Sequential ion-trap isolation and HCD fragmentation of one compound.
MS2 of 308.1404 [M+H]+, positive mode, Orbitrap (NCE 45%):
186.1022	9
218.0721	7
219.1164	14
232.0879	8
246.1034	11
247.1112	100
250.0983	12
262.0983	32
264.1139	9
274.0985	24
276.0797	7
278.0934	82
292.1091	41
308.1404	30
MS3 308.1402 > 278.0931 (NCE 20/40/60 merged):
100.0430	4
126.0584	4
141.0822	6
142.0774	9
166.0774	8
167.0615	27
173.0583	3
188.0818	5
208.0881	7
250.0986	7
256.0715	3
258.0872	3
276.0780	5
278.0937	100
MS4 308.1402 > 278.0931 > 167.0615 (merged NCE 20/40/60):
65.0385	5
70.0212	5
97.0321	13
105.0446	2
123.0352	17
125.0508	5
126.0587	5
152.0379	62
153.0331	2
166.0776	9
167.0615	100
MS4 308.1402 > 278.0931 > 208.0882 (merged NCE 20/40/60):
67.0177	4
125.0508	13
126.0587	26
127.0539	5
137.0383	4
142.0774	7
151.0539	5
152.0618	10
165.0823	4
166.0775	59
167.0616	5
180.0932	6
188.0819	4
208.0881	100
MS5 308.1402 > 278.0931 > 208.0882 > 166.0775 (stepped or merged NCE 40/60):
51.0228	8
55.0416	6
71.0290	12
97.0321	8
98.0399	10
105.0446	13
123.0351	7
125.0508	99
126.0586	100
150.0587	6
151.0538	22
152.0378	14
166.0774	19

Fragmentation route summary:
C15H19FN3O3+ -(C2H6)-> C13H13FN3O3+
Q: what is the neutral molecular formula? C15H18FN3O3
Q: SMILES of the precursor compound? CCc1ncnc(Nc2cc(OC)c(OC)c(OC)c2)c1F
